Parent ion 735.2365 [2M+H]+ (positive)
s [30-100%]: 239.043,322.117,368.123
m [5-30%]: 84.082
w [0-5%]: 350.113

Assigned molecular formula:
C17H16F3N3O3
Note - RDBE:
10
Functional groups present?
carboxylic acid; amide; benzene ring; piperidine; pyrazole; trifluoromethyl
Structure, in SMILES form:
O=C(O)C1CCCCN1C(=O)c1cccc(-n2ccc(C(F)(F)F)n2)c1
Compound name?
(2R)-1-{3-[3-(trifluoromethyl)-1H-pyrazol-1-yl]benzoyl}piperidine-2-carboxylic acid
MS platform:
Bruker timsTOF Pro 2
CE:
20/40/60 eV combined
Collision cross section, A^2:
249.5
